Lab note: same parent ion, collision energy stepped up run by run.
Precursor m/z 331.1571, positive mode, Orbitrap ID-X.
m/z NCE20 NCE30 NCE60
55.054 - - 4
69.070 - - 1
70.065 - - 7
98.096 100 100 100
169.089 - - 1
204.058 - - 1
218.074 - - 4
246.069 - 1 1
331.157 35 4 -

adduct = [M+H]+
fragments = 98.096 C6H12N+
formula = C19H23ClN2O
smiles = Cc1cc(C(=O)CN2CCCCC2)c(C)n1-c1ccc(Cl)cc1
